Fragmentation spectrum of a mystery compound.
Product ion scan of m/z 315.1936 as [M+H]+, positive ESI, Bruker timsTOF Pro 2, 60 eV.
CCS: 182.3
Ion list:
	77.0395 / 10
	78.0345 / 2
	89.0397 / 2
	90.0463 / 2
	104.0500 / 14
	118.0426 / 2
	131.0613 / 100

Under [M+H]+, neutral M equals 315.1936 - 1.0073 = 314.1863 Da.
Q: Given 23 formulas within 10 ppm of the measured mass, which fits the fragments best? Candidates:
C13H23FN6O2 -1.0 ppm, 100%
C16H22N6O +2.6 ppm, 100%
C14H27N4O2P -2.7 ppm, 100%
C18H31ClS +9.0 ppm, 85%
Tied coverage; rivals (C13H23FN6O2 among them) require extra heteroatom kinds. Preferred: C16H22N6O, +2.6 ppm, RDBE 9.
Explaining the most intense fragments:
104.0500 C7H6N+, loss of C9H17N5O
77.0395 C6H5+, loss of C10H18N6O; phenyl
Suggested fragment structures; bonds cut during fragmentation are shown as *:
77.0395 *c1ccc(*)cc1
What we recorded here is N-{2-[cyclopropyl(ethyl)amino]ethyl}-2-[4-(1H-1,2,3,4-tetrazol-1-yl)phenyl]acetamide, with formula C16H22N6O and SMILES c1(CC(=O)NCCN(CC)C2CC2)ccc(-n2cnnn2)cc1.
